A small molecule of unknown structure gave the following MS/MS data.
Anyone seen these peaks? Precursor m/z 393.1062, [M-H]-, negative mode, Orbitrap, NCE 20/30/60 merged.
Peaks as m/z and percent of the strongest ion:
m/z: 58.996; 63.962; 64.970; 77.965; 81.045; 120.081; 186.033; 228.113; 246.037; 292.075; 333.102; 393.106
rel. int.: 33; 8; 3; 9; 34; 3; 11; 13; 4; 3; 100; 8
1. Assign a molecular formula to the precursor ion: C17H21N4O3S2-
2. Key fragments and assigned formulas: 333.102 C15H17N4O3S-; 81.045 C4H5N2-; 58.996 C2H3S-
3. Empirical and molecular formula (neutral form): C17H22N4O3S2
4. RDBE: 9
5. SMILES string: Cc1cc(C)cc(NC(=O)c2cn(C)nc2S(=O)(=O)N2CCSCC2)c1
6. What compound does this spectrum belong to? N-(3,5-DIMETHYLPHENYL)-1-METHYL-3-(THIOMORPHOLINE-4-SULFONYL)-1H-PYRAZOLE-4-CARBOXAMIDE
